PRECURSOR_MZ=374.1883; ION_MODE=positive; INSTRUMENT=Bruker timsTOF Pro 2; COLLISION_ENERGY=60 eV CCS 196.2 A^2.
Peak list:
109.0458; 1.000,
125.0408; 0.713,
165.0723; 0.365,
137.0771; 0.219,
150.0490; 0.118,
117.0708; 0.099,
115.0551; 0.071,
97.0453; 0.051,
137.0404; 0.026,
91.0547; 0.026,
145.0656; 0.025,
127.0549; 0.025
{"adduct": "[M+H]+", "formula": "C20H24FN3O3", "smiles": "O=C(CCc1nc(C2CCCC2)no1)NC1CCCOc2cc(F)ccc21"}
